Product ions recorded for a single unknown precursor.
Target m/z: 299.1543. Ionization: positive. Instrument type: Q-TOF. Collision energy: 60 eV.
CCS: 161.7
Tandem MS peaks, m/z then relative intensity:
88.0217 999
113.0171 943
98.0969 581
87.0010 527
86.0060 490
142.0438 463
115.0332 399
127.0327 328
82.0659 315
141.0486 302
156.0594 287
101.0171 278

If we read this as [M+H]+, the neutral should be 299.1543 - 1.0073 = 298.1470 Da.
Accurate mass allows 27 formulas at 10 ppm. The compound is C13H22N4O2S (+2.3 ppm, 5 rings plus double bonds).
My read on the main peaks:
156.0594 C6H10N3S+, loss of C7H13NO2
142.0438 C5H8N3S+, loss of C8H15NO2
141.0486 C6H9N2S+, loss of C7H14N2O2
127.0327 C5H7N2S+, loss of C8H16N2O2
115.0332 C4H7N2S+, loss of C9H16N2O2
113.0171 C4H5N2S+, loss of C9H18N2O2
98.0969 C6H12N+, loss of C7H11N3O2S
87.0010 C2H3N2S+, loss of C11H20N2O2
82.0659 C5H8N+, loss of C8H15N3O2S
Structural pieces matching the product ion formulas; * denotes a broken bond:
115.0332 *c1nc(CC)ns1
113.0171 *c1nc(CC)ns1
87.0010 *c1nsc(*)n1
Assigned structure CCc1nsc(N2CCCN(C(CC)C(=O)O)CC2)n1; molecular formula C13H22N4O2S.
